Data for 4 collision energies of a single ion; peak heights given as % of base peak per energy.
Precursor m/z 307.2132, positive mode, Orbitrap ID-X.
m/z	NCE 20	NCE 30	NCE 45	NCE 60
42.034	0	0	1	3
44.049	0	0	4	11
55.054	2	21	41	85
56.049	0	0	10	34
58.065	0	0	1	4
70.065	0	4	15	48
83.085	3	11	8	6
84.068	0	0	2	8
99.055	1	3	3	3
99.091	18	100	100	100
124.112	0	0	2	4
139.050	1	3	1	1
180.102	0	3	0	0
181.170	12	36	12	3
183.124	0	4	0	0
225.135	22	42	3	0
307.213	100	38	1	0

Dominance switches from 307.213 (C16H27N4O2+) to 99.091 (C5H11N2+) across the collision energy range.
1. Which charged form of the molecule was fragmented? [M+H]+
2. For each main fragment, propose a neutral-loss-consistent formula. 225.135 C10H17N4O2+, 181.170 C11H21N2+, 99.091 C5H11N2+, 83.085 C6H11+, 70.065 C4H8N+, 56.049 C3H6N+, 55.054 C4H7+, 44.049 C2H6N+
3. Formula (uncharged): C16H26N4O2
4. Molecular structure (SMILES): N1(CC2(C)CCC2)CCN(CC(=O)Nc2cc(C)on2)CC1
